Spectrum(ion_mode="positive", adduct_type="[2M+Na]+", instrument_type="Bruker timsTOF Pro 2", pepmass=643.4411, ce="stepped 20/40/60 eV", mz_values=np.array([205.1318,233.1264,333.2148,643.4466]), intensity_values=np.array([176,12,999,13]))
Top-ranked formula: C17H30N2O3
Annotate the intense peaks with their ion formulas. 333.2148 C17H30N2NaO3+, 205.1318 C10H18N2NaO+
Sum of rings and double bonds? 4
Key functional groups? amide; alcohol; piperidine
Translate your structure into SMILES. CCC(C)(C)C(O)C(=O)N1CCCC(C(=O)NCC2CC2)C1
